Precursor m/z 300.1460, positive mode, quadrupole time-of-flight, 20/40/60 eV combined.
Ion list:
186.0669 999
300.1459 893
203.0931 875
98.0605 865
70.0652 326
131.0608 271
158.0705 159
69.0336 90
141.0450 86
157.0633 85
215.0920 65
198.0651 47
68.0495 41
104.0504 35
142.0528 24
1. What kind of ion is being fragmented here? [M+H]+
2. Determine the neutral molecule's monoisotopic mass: 299.1382
3. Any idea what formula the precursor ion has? C15H18N5O2+
4. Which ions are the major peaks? 203.0931 C10H11N4O+; 186.0669 C10H8N3O+; 131.0608 C8H7N2+; 98.0605 C5H8NO+; 70.0652 C4H8N+
5. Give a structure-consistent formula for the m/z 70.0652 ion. C4H8N+
6. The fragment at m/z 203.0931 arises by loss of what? C5H7NO
7. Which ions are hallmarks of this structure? 70.0652 = pyrrolinium (proline/pyrrolidine immonium)
8. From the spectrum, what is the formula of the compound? C15H17N5O2
9. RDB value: 10
10. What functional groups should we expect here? amide; secondary amine; benzene ring; pyrrolidine; pyrazole
11. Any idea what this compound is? 1-{2-[(3S)-pyrrolidine-3-amido]phenyl}-1H-pyrazole-3-carboxamide
12. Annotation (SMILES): NC(=O)c1ccn(-c2ccccc2NC(=O)C2CCNC2)n1
